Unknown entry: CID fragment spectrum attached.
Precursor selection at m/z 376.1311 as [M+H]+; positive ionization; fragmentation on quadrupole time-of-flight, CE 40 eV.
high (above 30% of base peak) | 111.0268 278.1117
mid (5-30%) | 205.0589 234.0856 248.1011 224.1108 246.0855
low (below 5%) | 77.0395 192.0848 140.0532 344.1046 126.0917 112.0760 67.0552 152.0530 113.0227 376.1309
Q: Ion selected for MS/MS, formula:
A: C16H21F3N3O2S+
Q: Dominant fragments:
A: 248.1011 C10H13F3N3O+, 246.0855 C10H11F3N3O+, 234.0856 C9H11F3N3O+, 224.1108 C12H18NOS+, 205.0589 C8H8F3N2O+, 140.0532 C7H10NS+, 111.0268 C6H7S+
Q: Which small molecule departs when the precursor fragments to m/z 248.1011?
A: C6H8OS
Q: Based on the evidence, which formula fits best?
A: C16H20F3N3O2S
Q: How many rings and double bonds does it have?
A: 7
Q: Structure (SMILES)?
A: COC1(c2nc(CC(F)(F)F)no2)CCN(CCc2cccs2)CC1
